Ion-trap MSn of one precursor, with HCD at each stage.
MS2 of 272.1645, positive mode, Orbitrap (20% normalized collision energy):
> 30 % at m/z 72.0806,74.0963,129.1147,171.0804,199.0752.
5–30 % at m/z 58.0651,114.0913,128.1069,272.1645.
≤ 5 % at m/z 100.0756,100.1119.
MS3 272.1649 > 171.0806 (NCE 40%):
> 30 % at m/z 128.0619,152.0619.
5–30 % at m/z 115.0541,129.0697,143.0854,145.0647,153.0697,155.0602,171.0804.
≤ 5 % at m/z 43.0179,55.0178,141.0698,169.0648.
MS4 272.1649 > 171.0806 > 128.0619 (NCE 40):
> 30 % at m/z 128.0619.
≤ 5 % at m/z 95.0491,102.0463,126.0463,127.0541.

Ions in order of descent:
C17H22NO2+ -(C5H11NO)-> C12H11O+ -(C2H3O)-> C10H8+
ADDUCT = [M+H]+
FORMULA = C17H21NO2
SMILES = CCN(CC)C(=O)C(C)Oc1cccc2ccccc12
NAME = Napropamide
